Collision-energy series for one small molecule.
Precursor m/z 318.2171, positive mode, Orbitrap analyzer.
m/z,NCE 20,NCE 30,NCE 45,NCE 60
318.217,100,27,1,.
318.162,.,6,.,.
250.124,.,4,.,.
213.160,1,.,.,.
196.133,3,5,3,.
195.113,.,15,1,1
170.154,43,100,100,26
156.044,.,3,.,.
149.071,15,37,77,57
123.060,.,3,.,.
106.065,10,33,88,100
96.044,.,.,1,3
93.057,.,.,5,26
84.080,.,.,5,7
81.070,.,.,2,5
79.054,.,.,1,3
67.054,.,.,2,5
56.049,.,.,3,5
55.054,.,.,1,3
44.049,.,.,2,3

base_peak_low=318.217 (C18H28N3O2+); base_peak_high=106.065 (C7H8N+)
In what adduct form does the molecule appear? [M+H]+
Fragment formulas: 195.113 C10H15N2O2+; 170.154 C10H20NO+; 149.071 C8H9N2O+; 106.065 C7H8N+; 93.057 C6H7N+
MolecularFormula: C18H27N3O2
Give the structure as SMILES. c1cncc(CCNC(=O)N2CCC(C3CCOCC3)CC2)c1
